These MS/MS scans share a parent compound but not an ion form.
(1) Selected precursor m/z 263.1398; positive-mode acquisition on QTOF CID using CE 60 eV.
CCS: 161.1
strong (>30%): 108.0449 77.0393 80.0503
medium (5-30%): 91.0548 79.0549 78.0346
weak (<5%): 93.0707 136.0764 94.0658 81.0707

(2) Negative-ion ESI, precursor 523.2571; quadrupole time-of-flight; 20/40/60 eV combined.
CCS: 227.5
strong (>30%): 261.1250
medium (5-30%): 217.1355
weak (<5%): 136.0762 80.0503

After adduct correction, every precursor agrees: 262.1325 from 263.1398 as [M+H]+, 262.1322 from 523.2571 as [2M-H]-.
formula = C14H18N2O3
fragments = from the [2M-H]- precursor, 261.1250 C14H17N2O3-, 217.1355 C13H17N2O-
smiles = Cn1cccc1C(=O)N1CCC2(CC1)CC2C(=O)O
name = 6-(1-methyl-1H-pyrrole-2-carbonyl)-6-azaspiro[2.5]octane-1-carboxylic acid
